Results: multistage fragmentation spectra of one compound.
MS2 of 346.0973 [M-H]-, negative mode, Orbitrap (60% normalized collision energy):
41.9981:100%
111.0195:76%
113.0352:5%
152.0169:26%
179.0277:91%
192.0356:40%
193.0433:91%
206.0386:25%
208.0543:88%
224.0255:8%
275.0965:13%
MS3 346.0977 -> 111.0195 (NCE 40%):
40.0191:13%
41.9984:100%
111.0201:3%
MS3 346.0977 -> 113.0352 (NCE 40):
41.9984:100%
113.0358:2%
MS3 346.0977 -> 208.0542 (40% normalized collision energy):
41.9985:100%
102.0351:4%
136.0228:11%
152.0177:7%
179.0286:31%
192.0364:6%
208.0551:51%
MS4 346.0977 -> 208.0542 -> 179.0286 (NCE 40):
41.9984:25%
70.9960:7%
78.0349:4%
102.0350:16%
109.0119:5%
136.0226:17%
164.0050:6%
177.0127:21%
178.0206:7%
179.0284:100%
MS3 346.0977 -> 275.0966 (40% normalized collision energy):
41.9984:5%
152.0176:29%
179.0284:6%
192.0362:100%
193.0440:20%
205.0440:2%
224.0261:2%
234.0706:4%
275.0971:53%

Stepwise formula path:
C15H16N5O3S- -(C11H13N3OS)-> C4H3N2O2-
C15H16N5O3S- -(C11H11N3OS)-> C4H5N2O2-
C15H16N5O3S- -(C6H6N2O2)-> C9H10N3OS- -(CH3N)-> C8H7N2OS-
C15H16N5O3S- -(C2HNO2)-> C13H15N4OS-
Question: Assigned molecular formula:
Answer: C15H17N5O3S
Question: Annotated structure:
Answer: Cc1sc2nc(CN3CCN4C(=O)NC(=O)C4C3)[nH]c(=O)c2c1C
